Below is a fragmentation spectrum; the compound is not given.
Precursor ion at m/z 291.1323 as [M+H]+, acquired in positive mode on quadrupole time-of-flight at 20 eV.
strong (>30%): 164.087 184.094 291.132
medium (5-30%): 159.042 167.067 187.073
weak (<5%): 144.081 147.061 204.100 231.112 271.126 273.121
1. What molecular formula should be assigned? C13H17F3N2O2
2. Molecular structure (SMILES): O=C(NCCO)NC(C)Cc1ccccc1C(F)(F)F
